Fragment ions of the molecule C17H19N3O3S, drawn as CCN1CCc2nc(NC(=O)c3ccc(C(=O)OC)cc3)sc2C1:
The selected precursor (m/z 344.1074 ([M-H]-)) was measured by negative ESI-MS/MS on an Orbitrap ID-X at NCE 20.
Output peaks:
162.972 2
287.049 6
306.013 18
344.107 100
